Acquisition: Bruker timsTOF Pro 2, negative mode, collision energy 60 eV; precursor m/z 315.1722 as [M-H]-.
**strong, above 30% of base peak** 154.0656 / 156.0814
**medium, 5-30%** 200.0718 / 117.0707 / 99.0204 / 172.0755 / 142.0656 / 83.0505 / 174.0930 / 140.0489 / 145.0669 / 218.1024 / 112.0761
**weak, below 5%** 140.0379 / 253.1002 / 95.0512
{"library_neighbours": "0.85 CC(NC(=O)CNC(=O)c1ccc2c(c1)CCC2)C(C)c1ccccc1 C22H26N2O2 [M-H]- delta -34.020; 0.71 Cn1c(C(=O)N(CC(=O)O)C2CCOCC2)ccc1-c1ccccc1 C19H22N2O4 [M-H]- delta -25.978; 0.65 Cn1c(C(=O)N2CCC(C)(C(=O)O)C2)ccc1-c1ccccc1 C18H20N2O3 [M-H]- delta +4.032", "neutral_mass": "316.1787", "formula": "C18H24N2O3", "fragments": "200.0718 C12H10NO2-; 156.0814 C11H10N-; 154.0656 C11H8N-; 117.0707 C9H9-; 99.0204 C3H3N2O2-", "smiles": "O=C(CNC(=O)c1ccc2c(c1)CCC2)NCC1CCCC1O"}
